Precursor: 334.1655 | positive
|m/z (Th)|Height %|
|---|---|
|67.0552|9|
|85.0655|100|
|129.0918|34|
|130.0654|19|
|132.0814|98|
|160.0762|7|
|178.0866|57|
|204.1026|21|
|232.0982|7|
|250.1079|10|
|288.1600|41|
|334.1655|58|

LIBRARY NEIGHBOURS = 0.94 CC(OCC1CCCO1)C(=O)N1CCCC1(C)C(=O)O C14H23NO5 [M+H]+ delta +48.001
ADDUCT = [M+H]+
FORMULA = C18H23NO5
FRAGMENTS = 288.1600 C17H22NO3+, 178.0866 C10H12NO2+, 132.0814 C9H10N+, 129.0918 C7H13O2+, 85.0655 C5H9O+
NEUTRAL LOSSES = CH2O2 (formic acid (or H2O + CO)) to 288.1600
GROUPS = carboxylic acid; amide; benzene ring
SMILES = CC(OCC1CCCO1)C(=O)N1CCc2ccccc2C1C(=O)O
INSTRUMENT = Bruker timsTOF Pro 2
COLLISION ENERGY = stepped 20/40/60 eV
CCS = 177.4
